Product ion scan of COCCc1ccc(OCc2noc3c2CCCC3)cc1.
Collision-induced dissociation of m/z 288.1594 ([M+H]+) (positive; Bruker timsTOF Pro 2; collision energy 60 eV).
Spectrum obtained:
Abundant, > 30 %: 91.055 [C7H7+] 79.054 [C6H7+] 77.039 [C6H5+]. Less abundant, 5–30 %: 153.071 146.060 [C9H8NO+] 128.062 117.058 [C8H7N+] 115.055 [C9H7+] 109.053 [C6H7NO+] 108.081 [C7H10N+] 107.049 [C7H7O+] 106.066 [C7H8N+] 105.070 [C8H9+] 103.055 [C8H7+] 94.065 [C6H8N+] 93.058 [C6H7N+] 92.049 [C6H6N+] 81.070 [C6H9+] 80.052. Low abundance, ≤ 5 %: 141.070.
Ion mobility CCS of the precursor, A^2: 176.3
